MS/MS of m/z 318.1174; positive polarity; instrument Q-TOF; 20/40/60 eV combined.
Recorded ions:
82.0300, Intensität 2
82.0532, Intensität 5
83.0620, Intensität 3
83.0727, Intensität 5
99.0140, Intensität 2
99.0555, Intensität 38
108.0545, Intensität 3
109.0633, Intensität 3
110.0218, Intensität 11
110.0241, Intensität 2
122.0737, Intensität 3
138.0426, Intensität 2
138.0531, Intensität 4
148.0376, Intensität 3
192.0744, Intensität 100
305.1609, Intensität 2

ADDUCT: [M+H]+
NEUTRAL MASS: 317.1100
PRECURSOR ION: C12H15F3N5O2+
FRAGMENTS: 192.0744 C7H9F3N3+, 99.0555 C4H7N2O+, 82.0532 C4H6N2+
FORMULA: C12H14F3N5O2
RDBE: 7
GROUPS: amide, aniline nitrogen, pyrazole, trifluoromethyl
SMILES: Cc1cc(NC(=O)C(C)Nc2cnn(CC(F)(F)F)c2)on1
